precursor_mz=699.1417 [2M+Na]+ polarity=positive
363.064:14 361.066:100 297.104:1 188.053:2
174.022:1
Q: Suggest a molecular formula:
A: C15H18N2O3S2
Q: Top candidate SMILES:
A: Cc1nc(-c2ccccc2)sc1CS(=O)(=O)CC(=O)N(C)C
Q: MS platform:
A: Bruker timsTOF Pro 2
Q: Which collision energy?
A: 20 eV
Q: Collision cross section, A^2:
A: 245.8
